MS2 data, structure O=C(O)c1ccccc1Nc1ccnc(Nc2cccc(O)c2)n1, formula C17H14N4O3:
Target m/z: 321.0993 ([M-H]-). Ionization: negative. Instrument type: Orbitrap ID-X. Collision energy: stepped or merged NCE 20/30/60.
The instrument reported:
-----
- m/z:65.0138 | ab:7
- m/z:65.9978 | ab:3
- m/z:91.0181 | ab:2 | label:C6H3O-
- m/z:92.0133 | ab:11
- m/z:133.0397 | ab:100
- m/z:277.1084 | ab:60 | label:C16H13N4O-
- m/z:303.0878 | ab:4 | label:C17H11N4O2-
- m/z:321.0982 | ab:24 | label:C17H13N4O3-
-----
